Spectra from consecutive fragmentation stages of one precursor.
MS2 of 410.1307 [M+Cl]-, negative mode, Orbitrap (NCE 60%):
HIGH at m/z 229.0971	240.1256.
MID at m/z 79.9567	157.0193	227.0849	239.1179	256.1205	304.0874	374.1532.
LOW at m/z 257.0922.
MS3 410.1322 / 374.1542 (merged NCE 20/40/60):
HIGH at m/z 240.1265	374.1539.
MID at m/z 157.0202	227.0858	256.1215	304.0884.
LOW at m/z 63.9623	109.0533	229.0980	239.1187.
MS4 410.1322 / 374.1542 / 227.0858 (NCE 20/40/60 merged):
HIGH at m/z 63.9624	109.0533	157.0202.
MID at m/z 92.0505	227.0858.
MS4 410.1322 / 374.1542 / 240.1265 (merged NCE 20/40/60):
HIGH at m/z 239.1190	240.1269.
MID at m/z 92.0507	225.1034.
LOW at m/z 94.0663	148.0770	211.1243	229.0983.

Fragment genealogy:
C19H25ClN3O3S-, minus ClH gives C19H24N3O3S-, minus C9H9NO gives C10H15N2O2S-
C19H25ClN3O3S-, minus ClH gives C19H24N3O3S-, minus C4H8NO2S gives C15H16N2O-
1. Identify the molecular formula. C19H25N3O3S
2. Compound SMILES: Cc1cccc(NC(=O)c2[nH]c(C)c(S(=O)(=O)N3CCCC3)c2C)c1C
3. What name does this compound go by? N-(2,3-DIMETHYLPHENYL)-3,5-DIMETHYL-4-(PYRROLIDINE-1-SULFONYL)-1H-PYRROLE-2-CARBOXAMIDE
